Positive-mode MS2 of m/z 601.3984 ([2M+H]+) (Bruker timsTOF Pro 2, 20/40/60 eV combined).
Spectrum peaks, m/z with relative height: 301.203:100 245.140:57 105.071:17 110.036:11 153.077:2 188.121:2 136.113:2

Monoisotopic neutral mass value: 300.1950
What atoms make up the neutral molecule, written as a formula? C17H24N4O
MS2 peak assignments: 301.203 C17H25N4O+; 245.140 C13H17N4O+; 105.071 C8H9+
Index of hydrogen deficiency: 8
Top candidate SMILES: Cc1ccccc1CN(C)C(=O)Nc1cnn(C(C)(C)C)c1
